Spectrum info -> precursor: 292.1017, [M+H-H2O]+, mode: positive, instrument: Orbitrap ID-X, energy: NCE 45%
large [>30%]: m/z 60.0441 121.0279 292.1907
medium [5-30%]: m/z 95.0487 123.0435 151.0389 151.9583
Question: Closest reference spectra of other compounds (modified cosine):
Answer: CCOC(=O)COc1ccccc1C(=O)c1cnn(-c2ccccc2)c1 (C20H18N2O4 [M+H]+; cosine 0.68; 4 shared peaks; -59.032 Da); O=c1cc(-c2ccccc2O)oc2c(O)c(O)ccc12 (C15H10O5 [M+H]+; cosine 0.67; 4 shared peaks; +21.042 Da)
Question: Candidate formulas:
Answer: C12H20FNO5S (+1.2 ppm), C8H19N7O2S2 (+2.7 ppm), C13H16FN5OS (-3.1 ppm), C11H19NO9 (-3.2 ppm), C13H22ClFNO2P (-3.5 ppm); 20 CHNOPSFCl formulas within 5 ppm
Question: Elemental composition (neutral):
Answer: C11H19NO9
Question: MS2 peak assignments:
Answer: 123.0435 C7H7O2+; 60.0441 C2H6NO+
Question: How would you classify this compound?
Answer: Organooxygen compounds / Carbohydrates and carbohydrate conjugates
Question: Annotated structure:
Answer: OC1CC(O)(C(=O)O)OC(C(O)C(O)CO)C1NC(C)=O
Question: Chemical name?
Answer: N-acetylneuraminic acid
Question: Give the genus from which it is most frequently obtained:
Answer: Homo
